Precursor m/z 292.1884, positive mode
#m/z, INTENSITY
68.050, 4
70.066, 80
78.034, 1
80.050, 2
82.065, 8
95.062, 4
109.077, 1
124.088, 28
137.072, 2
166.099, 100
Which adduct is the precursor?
[M+H]+
Molecular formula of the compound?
C13H21N7O
Annotate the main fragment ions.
166.099 C8H12N3O+, 124.088 C6H10N3+, 95.062 C5H7N2+, 82.065 C5H8N+, 70.066 C4H8N+, 68.050 C4H6N+
Q: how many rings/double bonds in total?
7
2D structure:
CCCCn1nnnc1CN1CCCC1c1noc(C)n1
Which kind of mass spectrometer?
Bruker timsTOF Pro 2
CE:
40 eV
Collision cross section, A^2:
168.6
